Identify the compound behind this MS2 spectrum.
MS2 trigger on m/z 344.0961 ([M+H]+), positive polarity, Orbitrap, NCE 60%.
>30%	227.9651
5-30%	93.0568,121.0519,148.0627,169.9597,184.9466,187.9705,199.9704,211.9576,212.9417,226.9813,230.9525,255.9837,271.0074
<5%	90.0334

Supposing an [M+H]+ ion, M works out to 344.0961 - 1.0073 = 343.0888 Da.
Allowing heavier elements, C14H22BrN3O2 fits at -2.1 ppm (RDBE 5).
Top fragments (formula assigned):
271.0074 C10H12BrN2O2+, loss of diethylamine (C4H11N)
255.9837 C9H9BrN2O2+, loss of C5H14N
227.9651 C8H7BrNO2+, loss of C6H16N2
226.9813 C8H8BrN2O+, loss of C6H15NO
211.9576 C7H5BrN2O+, loss of C7H18NO
199.9704 C7H7BrNO+, loss of C7H16N2O
184.9466 C6H4BrNO+, loss of C8H19N2O
169.9597 C6H5BrN+, loss of C8H18N2O2
148.0627 C8H8N2O+, loss of C6H15BrNO
What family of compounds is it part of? Benzenoids > Phenol ethers > Aminophenyl ethers
Conclusion: bromopride, C14H22BrN3O2, CCN(CC)CCNC(=O)c1cc(Br)c(N)cc1OC.
